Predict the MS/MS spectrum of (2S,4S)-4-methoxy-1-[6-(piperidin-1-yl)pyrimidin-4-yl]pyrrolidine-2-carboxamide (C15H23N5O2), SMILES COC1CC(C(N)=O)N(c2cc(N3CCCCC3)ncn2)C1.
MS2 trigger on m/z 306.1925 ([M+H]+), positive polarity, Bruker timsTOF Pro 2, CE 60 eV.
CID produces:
m/z 119.0540, intensità 235
m/z 134.0694, intensità 185
m/z 146.0718, intensità 229 (C8H8N3+)
m/z 148.0762, intensità 248
m/z 161.0825, intensità 478 (C8H9N4+)
m/z 173.0829, intensità 199 (C9H9N4+)
m/z 175.0986, intensità 129 (C9H11N4+)
m/z 191.1294, intensità 121 (C10H15N4+)
m/z 203.1299, intensità 218 (C11H15N4+)
m/z 217.1450, intensità 126 (C12H17N4+)
m/z 229.1451, intensità 999 (C13H17N4+)
CCS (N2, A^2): 174.2
